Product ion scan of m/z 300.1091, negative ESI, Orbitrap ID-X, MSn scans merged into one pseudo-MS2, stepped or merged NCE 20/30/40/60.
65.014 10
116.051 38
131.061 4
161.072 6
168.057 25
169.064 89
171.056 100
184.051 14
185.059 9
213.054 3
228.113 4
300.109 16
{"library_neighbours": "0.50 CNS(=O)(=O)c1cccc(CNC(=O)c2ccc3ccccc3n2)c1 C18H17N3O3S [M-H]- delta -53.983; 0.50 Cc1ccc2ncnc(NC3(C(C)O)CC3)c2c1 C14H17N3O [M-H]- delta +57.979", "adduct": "[M-H]-", "formula": "C14H15N5O3", "fragments": "184.051 C10H6N3O-", "smiles": "n1nc(C(=O)NCCOC)c2c(=O)[nH]c3cc(C)ccc3n12", "name": "N-(2-METHOXYETHYL)-7-METHYL-4-OXO-4H,5H-[1,2,3]TRIAZOLO[1,5-A]QUINOXALINE-3-CARBOXAMIDE"}
